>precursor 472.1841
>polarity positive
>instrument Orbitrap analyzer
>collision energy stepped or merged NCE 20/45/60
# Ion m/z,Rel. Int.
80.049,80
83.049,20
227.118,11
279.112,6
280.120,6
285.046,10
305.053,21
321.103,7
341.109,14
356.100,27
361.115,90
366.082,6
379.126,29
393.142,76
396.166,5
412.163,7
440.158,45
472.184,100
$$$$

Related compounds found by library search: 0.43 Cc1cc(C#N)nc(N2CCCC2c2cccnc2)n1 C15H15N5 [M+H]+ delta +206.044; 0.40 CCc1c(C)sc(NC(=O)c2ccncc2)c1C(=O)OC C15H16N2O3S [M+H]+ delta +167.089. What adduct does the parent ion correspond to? [M+H]+. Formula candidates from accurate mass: C25H24F3N3O3 (-0.3 ppm), C12H23F6N9O4 (-1.9 ppm), C18H31ClFN3O8 (-3.3 ppm), C19H29ClF3N3O5 (+4.3 ppm), C17H26ClN9O5 (+4.8 ppm); 123 CHNOPSFCl formulas within 5 ppm. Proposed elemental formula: C25H24F3N3O3. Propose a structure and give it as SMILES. c1ccncc1C1C(C(=O)OC)=C(N)N(c2cccc(C(F)(F)F)c2)C2=C1C(=O)CC(C)(C)C2.
